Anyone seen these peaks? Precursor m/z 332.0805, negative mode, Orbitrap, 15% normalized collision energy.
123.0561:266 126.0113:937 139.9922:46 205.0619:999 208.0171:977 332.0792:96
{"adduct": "[M-H]-", "formula": "C16H16ClN3O3", "smiles": "N(N=C(C)c1ccco1)C(=O)CCC(=O)Nc1ccccc1Cl"}
